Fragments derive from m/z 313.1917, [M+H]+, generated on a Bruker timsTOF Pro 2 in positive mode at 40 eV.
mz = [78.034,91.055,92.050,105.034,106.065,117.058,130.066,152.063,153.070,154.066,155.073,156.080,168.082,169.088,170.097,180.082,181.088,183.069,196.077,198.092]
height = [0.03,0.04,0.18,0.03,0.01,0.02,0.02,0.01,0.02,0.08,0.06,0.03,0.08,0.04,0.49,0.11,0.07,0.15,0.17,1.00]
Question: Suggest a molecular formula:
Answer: C19H24N2O2
Question: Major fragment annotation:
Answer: 198.092 C13H12NO+, 196.077 C13H10NO+, 183.069 C12H9NO+, 170.097 C12H12N+, 92.050 C6H6N+
Question: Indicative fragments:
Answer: 91.055 = benzyl/tropylium
Question: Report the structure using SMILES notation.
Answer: OC1CCCCC1NCc1cccc(OCc2ccccn2)c1
Question: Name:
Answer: (1R,2R)-2-[({3-[(pyridin-2-yl)methoxy]phenyl}methyl)amino]cyclohexan-1-ol
